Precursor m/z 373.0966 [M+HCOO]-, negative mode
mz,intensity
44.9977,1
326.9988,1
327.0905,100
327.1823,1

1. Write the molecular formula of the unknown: C18H17ClN2O2
2. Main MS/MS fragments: 327.0905 C18H16ClN2O2-
3. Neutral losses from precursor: CH2O2 (formic acid from the adduct) to 327.0905
4. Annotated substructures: amide; benzene ring; aryl chloride
5. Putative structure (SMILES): c1cc(C2CC2C(=O)Nc2ccc(C)c(C(N)=O)c2)ccc1Cl
6. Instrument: Orbitrap ID-X
7. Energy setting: 15% (normalized)
